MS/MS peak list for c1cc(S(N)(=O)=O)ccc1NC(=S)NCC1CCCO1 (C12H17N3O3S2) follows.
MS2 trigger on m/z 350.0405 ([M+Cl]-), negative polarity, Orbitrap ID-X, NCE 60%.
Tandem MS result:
intense at m/z 131.0482 171.0225 280.0751.
moderate at m/z 77.9649 [NO2S-] 78.9727 [HNO2S-] 195.0097.
faint at m/z 92.0500 [C6H6N-].
